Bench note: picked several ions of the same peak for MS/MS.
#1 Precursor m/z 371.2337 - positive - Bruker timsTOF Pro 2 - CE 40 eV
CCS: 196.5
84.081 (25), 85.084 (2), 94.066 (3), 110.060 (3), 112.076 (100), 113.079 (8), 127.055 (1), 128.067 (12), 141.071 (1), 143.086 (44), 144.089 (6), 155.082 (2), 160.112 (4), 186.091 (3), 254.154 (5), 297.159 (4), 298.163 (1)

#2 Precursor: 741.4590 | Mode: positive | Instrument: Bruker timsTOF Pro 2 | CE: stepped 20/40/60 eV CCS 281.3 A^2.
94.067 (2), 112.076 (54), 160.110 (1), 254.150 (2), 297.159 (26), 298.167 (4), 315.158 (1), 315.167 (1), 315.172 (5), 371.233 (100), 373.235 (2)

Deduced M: 370.2264 from 371.2337 as [M+H]+; 370.2259 from 741.4590 as [2M+H]+.
Formula:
C22H30N2O3
Annotated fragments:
from the [2M+H]+ precursor, 371.233 C22H31N2O3+; 315.172 C18H23N2O3+; 297.159 C18H21N2O2+; 112.076 C6H10NO+
Report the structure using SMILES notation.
C1CC(C(=O)N2CC3CCC2c2ccccc23)CCN1C(=O)OCC(C)C
